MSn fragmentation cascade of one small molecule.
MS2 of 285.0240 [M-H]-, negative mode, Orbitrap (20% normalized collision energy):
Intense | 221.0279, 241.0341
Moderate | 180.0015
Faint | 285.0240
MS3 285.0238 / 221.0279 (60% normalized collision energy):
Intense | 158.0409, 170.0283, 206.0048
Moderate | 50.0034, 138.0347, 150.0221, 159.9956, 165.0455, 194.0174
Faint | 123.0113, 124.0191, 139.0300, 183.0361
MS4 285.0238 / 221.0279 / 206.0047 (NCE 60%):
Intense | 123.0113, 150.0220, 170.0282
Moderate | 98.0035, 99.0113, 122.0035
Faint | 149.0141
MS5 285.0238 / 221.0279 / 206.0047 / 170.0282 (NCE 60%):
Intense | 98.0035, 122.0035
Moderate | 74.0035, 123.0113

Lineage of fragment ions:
C12H8ClF2N2O2-, minus CHFO2 gives C11H7ClFN2-, minus CH3 gives C10H4ClFN2-, minus ClH gives C10H3FN2-
Give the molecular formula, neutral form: C12H9ClF2N2O2. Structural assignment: Cc1nn(-c2cccc(Cl)c2)c(C(F)F)c1C(=O)O.
